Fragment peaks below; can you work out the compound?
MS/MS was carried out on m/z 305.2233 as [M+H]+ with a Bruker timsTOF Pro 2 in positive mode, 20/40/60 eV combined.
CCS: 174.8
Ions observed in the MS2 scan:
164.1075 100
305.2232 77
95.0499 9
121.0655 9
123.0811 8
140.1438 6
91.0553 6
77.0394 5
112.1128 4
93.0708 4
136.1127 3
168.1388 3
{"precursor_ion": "C18H29N2O2+", "formula": "C18H28N2O2", "rdbe": "6", "groups": "amide; tertiary amine; furan", "name": "N-cyclohexyl-2-{4H,5H,6H,7H,8H-furo[3,2-c]azepin-5-yl}-N-methylpropanamide", "smiles": "CC(C(=O)N(C)C1CCCCC1)N1CCCc2occc2C1"}
